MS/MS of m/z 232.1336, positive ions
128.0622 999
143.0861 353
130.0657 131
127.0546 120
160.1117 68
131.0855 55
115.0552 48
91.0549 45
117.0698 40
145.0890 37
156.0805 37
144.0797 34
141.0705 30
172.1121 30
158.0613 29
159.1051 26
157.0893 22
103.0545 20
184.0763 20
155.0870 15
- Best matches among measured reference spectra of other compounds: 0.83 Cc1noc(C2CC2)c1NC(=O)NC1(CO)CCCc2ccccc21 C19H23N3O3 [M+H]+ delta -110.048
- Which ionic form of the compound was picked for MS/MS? [M+H-CH3OH]+
- Candidate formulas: C15H21NO3 (+1.5 ppm), C13H23F2NS (+2.3 ppm), C13H18FN5 (-7.9 ppm); 8 CHNOPSFCl formulas within 10 ppm
- Which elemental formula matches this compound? C15H21NO3
- Write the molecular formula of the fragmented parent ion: C14H18NO2+
- Can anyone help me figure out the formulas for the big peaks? 160.1117 C11H14N+; 143.0861 C11H11+; 130.0657 C9H8N+; 128.0622 C10H8+; 127.0546 C10H7+
- Do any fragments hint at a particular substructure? 91.0549 = benzyl/tropylium
- In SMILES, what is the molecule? COC(OC)C(=O)NC1c2ccccc2CCC1C
- Name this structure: 2,2-dimethoxy-N-(2-methyl-1,2,3,4-tetrahydronaphthalen-1-yl)acetamide
- Instrument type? Bruker timsTOF Pro 2
- Energy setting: 40 eV
- CCS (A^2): 151.2
